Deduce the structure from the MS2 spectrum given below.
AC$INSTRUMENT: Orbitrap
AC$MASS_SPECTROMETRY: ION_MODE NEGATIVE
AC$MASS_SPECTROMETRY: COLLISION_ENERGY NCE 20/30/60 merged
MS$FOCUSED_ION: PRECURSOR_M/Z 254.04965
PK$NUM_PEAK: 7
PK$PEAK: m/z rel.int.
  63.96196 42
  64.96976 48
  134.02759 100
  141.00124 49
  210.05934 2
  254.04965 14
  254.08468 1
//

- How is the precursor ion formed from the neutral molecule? [M-H]-
- What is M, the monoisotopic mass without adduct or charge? 255.0565
- What's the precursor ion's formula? C11H12NO4S-
- Precursor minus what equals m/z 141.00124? C5H7NO2
- Predicted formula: C11H13NO4S
- In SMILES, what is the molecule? C=CCN(C)S(=O)(=O)c1cccc(C(=O)O)c1
